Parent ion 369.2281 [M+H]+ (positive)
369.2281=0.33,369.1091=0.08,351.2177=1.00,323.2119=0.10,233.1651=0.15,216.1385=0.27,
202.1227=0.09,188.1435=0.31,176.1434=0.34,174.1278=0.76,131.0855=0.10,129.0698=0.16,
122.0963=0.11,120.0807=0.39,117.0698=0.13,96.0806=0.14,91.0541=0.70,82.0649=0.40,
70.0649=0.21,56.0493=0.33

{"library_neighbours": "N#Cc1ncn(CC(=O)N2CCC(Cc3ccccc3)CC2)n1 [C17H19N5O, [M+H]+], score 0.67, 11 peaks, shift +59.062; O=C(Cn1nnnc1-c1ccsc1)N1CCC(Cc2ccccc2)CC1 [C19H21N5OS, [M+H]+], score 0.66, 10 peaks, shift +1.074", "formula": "C21H28N4O2", "fragments": "351.2177 C21H27N4O+, 174.1278 C12H16N+, 91.0541 C7H7+", "smiles": "O=C(Cn1cc(CC2(O)CCC2)nn1)N1CCC(Cc2ccccc2)CC1", "instrument": "Orbitrap ID-X", "collision_energy": "NCE 20/30/60 merged"}
